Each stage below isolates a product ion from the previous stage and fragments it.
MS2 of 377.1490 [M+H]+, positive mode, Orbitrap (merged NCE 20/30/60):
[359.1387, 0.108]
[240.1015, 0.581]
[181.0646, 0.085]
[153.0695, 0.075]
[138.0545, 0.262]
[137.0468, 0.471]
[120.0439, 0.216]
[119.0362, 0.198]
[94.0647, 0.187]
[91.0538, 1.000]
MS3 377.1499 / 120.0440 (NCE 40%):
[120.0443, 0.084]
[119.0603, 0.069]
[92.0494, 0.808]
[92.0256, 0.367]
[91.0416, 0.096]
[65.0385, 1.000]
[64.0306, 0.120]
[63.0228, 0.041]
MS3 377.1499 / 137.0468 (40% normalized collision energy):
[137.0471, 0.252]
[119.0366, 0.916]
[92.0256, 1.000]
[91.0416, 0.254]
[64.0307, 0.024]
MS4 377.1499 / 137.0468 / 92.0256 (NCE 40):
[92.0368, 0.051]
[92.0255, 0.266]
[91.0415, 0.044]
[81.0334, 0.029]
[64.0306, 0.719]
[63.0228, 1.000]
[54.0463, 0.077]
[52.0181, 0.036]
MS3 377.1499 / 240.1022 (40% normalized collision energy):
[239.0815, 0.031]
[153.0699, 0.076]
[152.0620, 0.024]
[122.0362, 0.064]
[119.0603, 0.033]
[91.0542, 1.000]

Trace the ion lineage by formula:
C22H21N2O4+, minus C15H15NO3 gives C7H6NO+
C22H21N2O4+, minus C15H14NO2 gives C7H7NO2+, minus CH3NO gives C6H4O+
C22H21N2O4+, minus C7H7NO2 gives C15H14NO2+
FORMULA	C22H20N2O4
SMILES	COc1cc(C=NNc2ccccc2C(=O)O)ccc1OCc1ccccc1
